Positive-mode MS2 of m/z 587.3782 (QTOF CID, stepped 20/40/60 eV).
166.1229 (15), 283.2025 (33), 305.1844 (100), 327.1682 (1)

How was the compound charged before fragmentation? [2M+Na]+. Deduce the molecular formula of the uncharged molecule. C15H26N2O3. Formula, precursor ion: C30H52N4NaO6+. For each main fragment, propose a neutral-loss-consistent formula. 305.1844 C15H26N2NaO3+; 166.1229 C10H16NO+. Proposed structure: O=C(NCC1COCCO1)N1CCCC1C1CCCC1.
